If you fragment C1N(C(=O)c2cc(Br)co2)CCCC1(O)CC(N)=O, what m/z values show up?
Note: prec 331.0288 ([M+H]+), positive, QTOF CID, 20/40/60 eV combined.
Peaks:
172.9241 999 C5H2BrO2+
295.9919 260 C12H11BrNO3+
313.0184 205 C12H14BrN2O3+
267.9972 200 C11H11BrNO2+
331.0291 119 C12H16BrN2O4+
116.9337 119 C3H2Br+
124.0760 86 C7H10NO+
Collision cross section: 162.9
